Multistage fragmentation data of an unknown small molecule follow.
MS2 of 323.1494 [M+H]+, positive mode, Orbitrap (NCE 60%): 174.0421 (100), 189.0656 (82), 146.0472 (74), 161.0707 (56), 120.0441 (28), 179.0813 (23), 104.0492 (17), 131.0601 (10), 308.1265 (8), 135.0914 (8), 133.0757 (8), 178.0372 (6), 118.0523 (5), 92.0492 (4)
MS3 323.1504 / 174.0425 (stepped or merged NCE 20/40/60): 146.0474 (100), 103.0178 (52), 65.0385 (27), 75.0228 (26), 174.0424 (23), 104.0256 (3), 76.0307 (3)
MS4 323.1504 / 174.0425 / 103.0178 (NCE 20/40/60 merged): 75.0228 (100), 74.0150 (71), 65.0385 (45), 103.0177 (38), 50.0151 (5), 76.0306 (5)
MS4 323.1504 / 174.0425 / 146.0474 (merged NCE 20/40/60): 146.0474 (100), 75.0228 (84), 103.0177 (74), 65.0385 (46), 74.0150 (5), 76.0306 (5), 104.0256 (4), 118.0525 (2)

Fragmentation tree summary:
C18H19N4O2+, minus C9H13N2 gives C9H6N2O2+, minus CO gives C8H6N2O+
Q: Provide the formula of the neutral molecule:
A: C18H18N4O2
Q: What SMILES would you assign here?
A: COc1c2ccc(C(=O)N3CCCc4cnccc43)cc2nn1C
